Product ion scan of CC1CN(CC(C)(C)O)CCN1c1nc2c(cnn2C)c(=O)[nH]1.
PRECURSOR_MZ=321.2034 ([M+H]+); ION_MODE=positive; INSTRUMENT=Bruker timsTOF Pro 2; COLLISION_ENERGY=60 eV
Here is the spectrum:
232.120 4 C11H14N5O+
192.088 11 C8H10N5O+
190.073 6 C8H8N5O+
189.072 3
175.062 4 C8H7N4O+
149.046 100 C6H5N4O+
124.051 6
